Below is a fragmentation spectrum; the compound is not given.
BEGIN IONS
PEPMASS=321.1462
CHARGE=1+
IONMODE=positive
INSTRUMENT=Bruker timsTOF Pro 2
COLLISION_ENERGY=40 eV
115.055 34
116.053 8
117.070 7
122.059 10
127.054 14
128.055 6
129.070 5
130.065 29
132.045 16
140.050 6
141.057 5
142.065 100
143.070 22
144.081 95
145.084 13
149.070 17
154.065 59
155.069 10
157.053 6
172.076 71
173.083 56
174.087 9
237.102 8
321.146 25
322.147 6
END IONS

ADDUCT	[M+H]+
FORMULA	C17H16N6O
SMILES	COc1cc(CNc2cc(C)nc3ncnn23)c2ccccc2n1
